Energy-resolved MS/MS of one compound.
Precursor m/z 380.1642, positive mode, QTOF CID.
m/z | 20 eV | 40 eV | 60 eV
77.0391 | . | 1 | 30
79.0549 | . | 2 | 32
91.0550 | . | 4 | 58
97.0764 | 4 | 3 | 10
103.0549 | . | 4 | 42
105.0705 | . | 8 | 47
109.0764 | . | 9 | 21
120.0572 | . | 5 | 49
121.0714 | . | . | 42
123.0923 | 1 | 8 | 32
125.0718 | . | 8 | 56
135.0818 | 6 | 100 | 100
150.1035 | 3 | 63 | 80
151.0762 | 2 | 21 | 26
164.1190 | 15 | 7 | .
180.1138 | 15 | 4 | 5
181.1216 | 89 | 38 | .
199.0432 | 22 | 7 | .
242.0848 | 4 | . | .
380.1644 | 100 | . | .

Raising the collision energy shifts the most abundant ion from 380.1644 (C18H26N3O4S+) to 135.0818 (C9H11O+).
Fragmented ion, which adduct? [M+H]+
Give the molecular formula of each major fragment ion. 199.0432 C9H11O3S+, 180.1138 C9H14N3O+, 164.1190 C9H14N3+, 150.1035 C8H12N3+, 135.0818 C9H11O+, 125.0718 C6H9N2O+, 123.0923 C7H11N2+, 120.0572 C6H6N3+
What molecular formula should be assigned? C18H25N3O4S
Putative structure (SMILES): CCn1cc(C2CN(S(=O)(=O)c3cc(C)c(OC)cc3C)CCO2)cn1
What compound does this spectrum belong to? 2-(1-ethyl-1H-pyrazol-4-yl)-4-(4-methoxy-2,5-dimethylbenzenesulfonyl)morpholine
